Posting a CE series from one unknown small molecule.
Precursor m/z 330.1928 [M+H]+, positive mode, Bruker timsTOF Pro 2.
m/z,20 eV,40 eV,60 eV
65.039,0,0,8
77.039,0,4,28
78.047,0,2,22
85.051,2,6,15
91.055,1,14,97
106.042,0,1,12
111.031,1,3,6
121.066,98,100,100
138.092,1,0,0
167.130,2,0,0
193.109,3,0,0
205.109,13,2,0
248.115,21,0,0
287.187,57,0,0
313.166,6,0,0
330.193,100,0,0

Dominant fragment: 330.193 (C17H24N5O2+) at low energy, 121.066 (C8H9O+) at high energy.
FRAGMENTS: 248.115 C11H14N5O2+, 205.109 C10H13N4O+, 121.066 C8H9O+, 91.055 C7H7+, 85.051 C2H5N4+, 78.047 C6H6+, 77.039 C6H5+
FORMULA: C17H23N5O2
SMILES: COc1cccc(CNC(=O)Nc2ncn(C3CCCCC3)n2)c1
